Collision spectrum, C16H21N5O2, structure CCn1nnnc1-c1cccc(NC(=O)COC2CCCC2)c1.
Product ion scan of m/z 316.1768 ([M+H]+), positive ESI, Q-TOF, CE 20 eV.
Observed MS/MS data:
177.066 21; 190.109 2 <C9H12N5+>; 205.098 35; 245.129 3; 248.115 100 <C11H14N5O2+>; 273.160 6; 316.177 24 <C16H22N5O2+>.
Ion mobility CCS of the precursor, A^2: 183.1
